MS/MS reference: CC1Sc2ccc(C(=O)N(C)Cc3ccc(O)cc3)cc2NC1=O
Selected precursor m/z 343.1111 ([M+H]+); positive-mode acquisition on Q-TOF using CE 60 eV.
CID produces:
<pre>
(206.027 2)
(178.033 4)
(162.037 8)
(152.053 4)
(135.027 2)
(128.033 3)
(126.038 40)
(124.022 4)
(122.006 10)
(119.074 3)
(117.058 2)
(109.010 4)
(107.050 100)
(79.055 7)
(77.039 26)
(73.011 13)
</pre>
Collision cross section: 186.6
